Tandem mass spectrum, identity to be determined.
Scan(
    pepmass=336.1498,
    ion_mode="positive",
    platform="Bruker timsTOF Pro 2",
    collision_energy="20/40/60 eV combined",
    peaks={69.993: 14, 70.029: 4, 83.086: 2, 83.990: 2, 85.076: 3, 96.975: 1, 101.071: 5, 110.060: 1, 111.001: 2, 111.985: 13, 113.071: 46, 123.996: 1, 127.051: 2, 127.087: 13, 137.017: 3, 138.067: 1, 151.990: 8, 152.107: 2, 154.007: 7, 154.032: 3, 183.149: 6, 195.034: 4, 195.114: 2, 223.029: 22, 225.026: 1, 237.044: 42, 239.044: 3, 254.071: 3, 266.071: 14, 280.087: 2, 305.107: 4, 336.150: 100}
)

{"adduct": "[M+H]+", "formula": "C15H21N5O2S", "smiles": "CN1CCN(C(=O)c2nnc(-c3cscn3)o2)CC1C(C)(C)C"}
